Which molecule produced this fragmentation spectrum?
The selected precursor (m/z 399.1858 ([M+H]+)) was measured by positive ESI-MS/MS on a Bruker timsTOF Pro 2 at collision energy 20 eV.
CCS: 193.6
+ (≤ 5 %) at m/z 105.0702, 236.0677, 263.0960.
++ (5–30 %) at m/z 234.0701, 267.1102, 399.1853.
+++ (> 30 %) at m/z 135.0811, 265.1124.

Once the [M+H]+ adduct is accounted for, M = 399.1858 - 1.0073 = 398.1785 Da.
At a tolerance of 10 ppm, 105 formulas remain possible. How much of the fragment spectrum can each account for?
C16H29F2N2O5P +0.8 ppm, 100%
C19H31N2O3PS -2.0 ppm, 100%
C21H26N4O2S +2.2 ppm, 100%
Coverage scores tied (C21H26N4O2S, C16H29F2N2O5P); formula set to C21H26N4O2S (+2.2 ppm, RDBE 11).
Working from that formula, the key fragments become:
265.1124 C12H17N4OS+, loss of C9H10O
234.0701 C11H12N3OS+, loss of C10H15NO
135.0811 C9H11O+, loss of C12H16N4OS
For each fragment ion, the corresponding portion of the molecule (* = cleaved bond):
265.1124 *N(C)Cc1csc(-c2c(C)c(C)nn(C)c2=O)n1
234.0701 *Cc1csc(-c2c(C)c(C)nn(C)c2=O)n1
135.0811 *C(C)c1ccccc1OC
Best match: COc1ccccc1C(C)N(C)Cc1csc(-c2c(C)c(C)nn(C)c2=O)n1 [C21H26N4O2S]
